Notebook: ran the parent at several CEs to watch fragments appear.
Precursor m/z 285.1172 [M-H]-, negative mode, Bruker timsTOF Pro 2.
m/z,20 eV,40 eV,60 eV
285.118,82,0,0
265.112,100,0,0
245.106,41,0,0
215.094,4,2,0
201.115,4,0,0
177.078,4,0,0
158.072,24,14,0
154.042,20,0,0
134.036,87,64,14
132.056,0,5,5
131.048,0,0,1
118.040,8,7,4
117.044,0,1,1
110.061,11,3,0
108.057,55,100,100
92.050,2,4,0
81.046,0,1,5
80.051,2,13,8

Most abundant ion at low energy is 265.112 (C12H14FN4O2-); at high energy it is 108.057 (C5H6N3-).
Question: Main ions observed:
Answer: 265.112 C12H14FN4O2-; 245.106 C12H13N4O2-; 134.036 C6H4N3O-; 110.061 C6H8NO-; 108.057 C5H6N3-
Question: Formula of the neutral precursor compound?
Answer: C12H16F2N4O2
Question: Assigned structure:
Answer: Cc1nnccc1NC(=O)N1CCOCC1CC(F)F
Question: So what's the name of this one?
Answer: 3-(2,2-difluoroethyl)-N-(3-methylpyridazin-4-yl)morpholine-4-carboxamide
